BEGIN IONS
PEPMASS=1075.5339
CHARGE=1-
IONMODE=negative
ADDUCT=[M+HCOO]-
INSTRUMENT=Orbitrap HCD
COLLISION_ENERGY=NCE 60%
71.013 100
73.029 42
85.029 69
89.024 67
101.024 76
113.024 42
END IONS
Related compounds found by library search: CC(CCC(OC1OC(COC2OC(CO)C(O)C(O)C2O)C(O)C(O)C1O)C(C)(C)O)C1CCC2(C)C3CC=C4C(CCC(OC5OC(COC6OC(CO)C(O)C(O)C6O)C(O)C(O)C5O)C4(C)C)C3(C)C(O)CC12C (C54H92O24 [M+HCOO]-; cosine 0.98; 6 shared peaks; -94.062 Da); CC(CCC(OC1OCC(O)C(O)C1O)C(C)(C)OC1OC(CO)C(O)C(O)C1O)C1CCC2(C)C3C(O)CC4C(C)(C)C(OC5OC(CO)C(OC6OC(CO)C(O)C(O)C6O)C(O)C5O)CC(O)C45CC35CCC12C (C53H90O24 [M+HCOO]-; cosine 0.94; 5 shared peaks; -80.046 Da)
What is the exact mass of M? 1030.5349
What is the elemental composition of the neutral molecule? C51H82O21
Key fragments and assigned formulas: 101.024 C4H5O3-; 85.029 C4H5O2-; 71.013 C3H3O2-
Which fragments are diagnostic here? 113.024 = hexuronic-acid or hexose ring fragment
Unsaturation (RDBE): 11
Which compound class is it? Steroids and steroid derivatives / Steroidal glycosides
Which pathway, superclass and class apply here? Terpenoids > Steroids
Which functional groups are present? alcohol, glycoside, steroid-type tetracycle
Can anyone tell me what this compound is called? Pseudoprotodioscin
Identify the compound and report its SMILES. OC1C(OC2OC(C)C(O)C(O)C2O)C(CO)OC(OC2CCC3(C)C(=CCC4C3CCC3(C)C4CC4OC(CCC(C)COC5OC(CO)C(O)C(O)C5O)=C(C)C43)C2)C1OC1OC(C)C(O)C(O)C1O
Detected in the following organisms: Smilax china, Dioscorea panthaica, among others
